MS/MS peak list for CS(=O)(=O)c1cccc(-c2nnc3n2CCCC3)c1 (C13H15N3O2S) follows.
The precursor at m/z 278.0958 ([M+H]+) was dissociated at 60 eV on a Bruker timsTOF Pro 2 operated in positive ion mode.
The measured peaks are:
198.1029|100 C12H12N3+; 199.1106|96 C12H13N3+; 103.0419|65; 104.0493|58; 158.0713|40 C9H8N3+; 171.0792|38; 131.0612|35; 157.0651|34; 118.0530|27; 159.0790|25; 91.0419|23; 184.0868|17 C11H10N3+
